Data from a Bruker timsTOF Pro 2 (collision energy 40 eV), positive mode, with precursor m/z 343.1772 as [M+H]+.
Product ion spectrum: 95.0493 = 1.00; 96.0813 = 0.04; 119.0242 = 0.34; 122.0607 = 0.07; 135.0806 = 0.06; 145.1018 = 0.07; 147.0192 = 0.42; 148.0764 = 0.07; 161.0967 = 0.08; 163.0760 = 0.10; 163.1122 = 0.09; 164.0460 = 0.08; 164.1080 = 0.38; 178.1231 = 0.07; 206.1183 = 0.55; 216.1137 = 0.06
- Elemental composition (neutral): C18H22N4O3
- Enter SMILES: Cc1ccc(C2CC(C)CCN2C(=O)Nc2ccc(C(N)=O)nc2)o1
